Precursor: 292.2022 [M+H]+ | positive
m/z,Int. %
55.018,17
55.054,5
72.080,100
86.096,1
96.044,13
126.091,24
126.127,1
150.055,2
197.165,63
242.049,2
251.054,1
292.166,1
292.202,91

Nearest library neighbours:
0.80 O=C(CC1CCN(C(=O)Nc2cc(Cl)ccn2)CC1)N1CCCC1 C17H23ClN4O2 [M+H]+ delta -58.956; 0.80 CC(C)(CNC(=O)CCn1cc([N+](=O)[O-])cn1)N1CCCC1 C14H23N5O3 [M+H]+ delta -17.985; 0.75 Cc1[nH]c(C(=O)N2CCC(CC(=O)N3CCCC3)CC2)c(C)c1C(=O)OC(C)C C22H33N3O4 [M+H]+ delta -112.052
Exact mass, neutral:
291.1947
Candidate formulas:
C16H25N3O2 (+0.8 ppm), C9H25N9S (-1.5 ppm), C13H26FN3O3 (-3.1 ppm), C11H26ClN7 (+3.8 ppm), C14H30NO3P (-4.8 ppm)
Which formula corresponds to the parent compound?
C16H25N3O2
What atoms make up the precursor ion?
C16H26N3O2+
Functional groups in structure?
amide, tertiary amine, pyridine, pyrrolidine
2D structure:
CC(C)(CNC(=O)CCn1ccccc1=O)N1CCCC1
Proposed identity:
N-[2-methyl-2-(pyrrolidin-1-yl)propyl]-3-(2-oxo-1,2-dihydropyridin-1-yl)propanamide
MS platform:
Orbitrap ID-X
Collision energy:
merged NCE 15/20/30/60
